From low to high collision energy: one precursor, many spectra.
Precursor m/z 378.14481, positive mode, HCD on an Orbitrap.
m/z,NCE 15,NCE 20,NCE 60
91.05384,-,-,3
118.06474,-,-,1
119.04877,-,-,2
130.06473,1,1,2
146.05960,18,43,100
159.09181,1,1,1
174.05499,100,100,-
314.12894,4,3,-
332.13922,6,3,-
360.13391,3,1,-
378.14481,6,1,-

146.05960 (C9H8NO+) becomes the base peak at high energy, while 174.05499 (C10H8NO2+) holds that role at low energy.
- Adduct: [M+H]+
- Determine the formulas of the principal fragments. 174.05499 C10H8NO2+; 146.05960 C9H8NO+
- Elemental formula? C21H19N3O4
- Chemical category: Amino acids, peptides, and analogues
- Connectivity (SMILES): O=C(CN1Cc2ccccc2C1=O)NC(Cc1c[nH]c2ccccc12)C(=O)O
